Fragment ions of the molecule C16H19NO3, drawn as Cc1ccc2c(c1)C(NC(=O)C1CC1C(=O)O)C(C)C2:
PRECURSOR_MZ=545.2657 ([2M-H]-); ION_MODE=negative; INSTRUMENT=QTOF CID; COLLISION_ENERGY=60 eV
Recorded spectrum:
strong (>30%): 84.047 143.087 228.140 272.131
weak (<5%): 113.024
Ion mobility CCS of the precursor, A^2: 231.1
